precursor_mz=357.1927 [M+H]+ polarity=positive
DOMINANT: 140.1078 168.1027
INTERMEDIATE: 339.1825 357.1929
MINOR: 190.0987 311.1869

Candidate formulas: C19H24N4O3 (+1.6 ppm), C11H28N6O5S (+3.5 ppm), C12H21FN10O2 (+6.0 ppm), C19H24F4N2 (-6.0 ppm), C15H30ClFN2O4 (-6.7 ppm); 52 CHNOPSFCl formulas within 10 ppm. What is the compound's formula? C19H24N4O3. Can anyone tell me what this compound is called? N-[3-(2-methoxyphenyl)-1H-pyrazol-5-yl]-3-methyl-2-(2-oxopyrrolidin-1-yl)butanamide. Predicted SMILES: COc1ccccc1-c1cc(NC(=O)C(C(C)C)N2CCCC2=O)n[nH]1. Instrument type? Bruker timsTOF Pro 2. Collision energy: 20 eV. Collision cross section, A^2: 191.1.
